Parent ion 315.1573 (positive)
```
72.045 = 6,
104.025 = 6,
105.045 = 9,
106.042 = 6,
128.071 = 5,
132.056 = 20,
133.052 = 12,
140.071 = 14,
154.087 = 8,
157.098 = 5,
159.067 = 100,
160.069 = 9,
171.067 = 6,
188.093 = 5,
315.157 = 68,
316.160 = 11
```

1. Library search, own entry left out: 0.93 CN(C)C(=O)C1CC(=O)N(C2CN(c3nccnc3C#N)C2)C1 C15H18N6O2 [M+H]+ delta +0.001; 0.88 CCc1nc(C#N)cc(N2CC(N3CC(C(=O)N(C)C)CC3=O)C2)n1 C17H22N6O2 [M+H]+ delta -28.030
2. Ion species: [M+H]+
3. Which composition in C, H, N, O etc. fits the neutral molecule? C15H18N6O2
4. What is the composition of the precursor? C15H19N6O2+
5. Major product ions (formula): 159.067 C8H7N4+; 140.071 C7H10NO2+; 132.056 C7H6N3+
6. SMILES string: CN(C)C(=O)C1CC(=O)N(C2CN(c3cnc(C#N)cn3)C2)C1
7. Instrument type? Bruker timsTOF Pro 2
8. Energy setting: 20/40/60 eV combined
